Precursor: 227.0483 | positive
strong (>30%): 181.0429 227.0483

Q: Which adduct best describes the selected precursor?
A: [M+H]+
Q: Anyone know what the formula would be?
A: C9H10N2O3S
Q: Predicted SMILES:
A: O=C(O)Cc1csc(N2CCCC2=O)n1
Q: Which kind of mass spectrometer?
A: Orbitrap ID-X
Q: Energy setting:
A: NCE 20
